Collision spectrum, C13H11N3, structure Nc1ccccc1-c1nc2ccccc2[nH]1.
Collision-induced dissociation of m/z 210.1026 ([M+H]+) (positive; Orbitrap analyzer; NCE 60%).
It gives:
LARGE, >30%:
65.0384 92.0493 [C6H6N+] 210.1024 [C13H12N3+]
MEDIUM, 5-30%:
93.0571 [C6H7N+] 119.0602 [C7H7N2+] 169.0759 183.0916 193.0758 [C13H9N2+]
SMALL, <5%:
90.0336 [C6H4N+] 118.0524 [C7H6N2+] 131.0602 166.0650 170.0837 182.0837 192.0681 [C13H8N2+] 209.0947 [C13H11N3+]
